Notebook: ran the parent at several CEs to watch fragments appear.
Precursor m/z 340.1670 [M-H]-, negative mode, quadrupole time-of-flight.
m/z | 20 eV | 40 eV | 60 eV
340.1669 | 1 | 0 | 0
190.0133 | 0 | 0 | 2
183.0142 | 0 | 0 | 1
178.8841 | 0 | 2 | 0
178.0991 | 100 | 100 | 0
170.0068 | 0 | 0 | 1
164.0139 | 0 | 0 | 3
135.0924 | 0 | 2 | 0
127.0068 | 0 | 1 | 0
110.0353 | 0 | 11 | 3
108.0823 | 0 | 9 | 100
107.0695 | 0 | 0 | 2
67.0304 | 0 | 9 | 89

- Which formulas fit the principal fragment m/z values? 178.0991 C9H12N3O-, 110.0353 C4H4N3O-, 67.0304 C3H3N2-
- So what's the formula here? C19H23N3O3
- Annotation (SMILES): CC(CNC(=O)c1ccnn1C1CCCC1)(C(=O)O)c1ccccc1
